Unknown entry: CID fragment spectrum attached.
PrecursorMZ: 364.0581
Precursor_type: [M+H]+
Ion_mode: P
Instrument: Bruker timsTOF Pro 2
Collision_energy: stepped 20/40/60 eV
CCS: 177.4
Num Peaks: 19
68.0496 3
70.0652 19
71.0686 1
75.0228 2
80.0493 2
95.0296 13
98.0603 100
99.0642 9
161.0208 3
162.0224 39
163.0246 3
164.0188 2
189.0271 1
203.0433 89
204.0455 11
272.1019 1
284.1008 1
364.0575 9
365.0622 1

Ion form [M+H]+; neutral M computed as 364.0581 - 1.0073 = 363.0508.
139 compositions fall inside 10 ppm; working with C13H12F3N3O4S (+2.1 ppm; RDBE 8).
With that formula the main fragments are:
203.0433 C8H6F3N2O+, loss of C5H7NO3S
161.0208 C7H4F3O+, loss of C6H9N3O3S
70.0652 C4H8N+, loss of C9H5F3N2O4S
68.0496 C4H6N+, loss of C9H7F3N2O4S
The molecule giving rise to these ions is CN1CCC(c2nc(-c3ccc(OC(F)(F)F)cc3)no2)S1(=O)=O (C13H12F3N3O4S).
